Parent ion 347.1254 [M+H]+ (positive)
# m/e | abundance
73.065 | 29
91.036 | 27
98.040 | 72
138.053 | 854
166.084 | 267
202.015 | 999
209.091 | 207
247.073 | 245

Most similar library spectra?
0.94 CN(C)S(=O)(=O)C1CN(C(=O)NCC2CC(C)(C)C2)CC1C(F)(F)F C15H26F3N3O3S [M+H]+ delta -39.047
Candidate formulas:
C18H14N6O2 (+0.9 ppm), C10H15F5N6O2 (+1.3 ppm), C12H21F3N2O4S (+2.1 ppm), C8H21ClFN8O2P (-4.7 ppm), C12H19ClN6O4 (+7.2 ppm); 87 CHNOPSFCl formulas within 10 ppm
MolecularFormula:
C12H21F3N2O4S
What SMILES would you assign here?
CC(C)C(O)C(=O)N1CC(C(F)(F)F)C(S(=O)(=O)N(C)C)C1
MS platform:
Bruker timsTOF Pro 2
CE:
40 eV
CCS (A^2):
169.8
